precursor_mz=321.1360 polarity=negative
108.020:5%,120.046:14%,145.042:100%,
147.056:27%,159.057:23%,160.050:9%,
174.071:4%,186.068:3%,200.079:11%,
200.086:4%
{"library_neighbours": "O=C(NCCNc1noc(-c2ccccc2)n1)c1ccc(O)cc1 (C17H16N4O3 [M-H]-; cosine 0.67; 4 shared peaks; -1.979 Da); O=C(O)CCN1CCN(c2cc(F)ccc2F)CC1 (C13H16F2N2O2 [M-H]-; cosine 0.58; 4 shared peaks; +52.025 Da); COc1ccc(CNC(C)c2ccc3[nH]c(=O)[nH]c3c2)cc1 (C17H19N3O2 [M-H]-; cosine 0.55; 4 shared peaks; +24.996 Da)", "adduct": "[M-H]-", "formula": "C18H18N4O2", "smiles": "Cc1cccc(C(=O)NCCNc2noc(-c3ccccc3)n2)c1", "instrument": "Bruker timsTOF Pro 2", "collision_energy": "stepped 20/40/60 eV", "ccs": "188.3"}
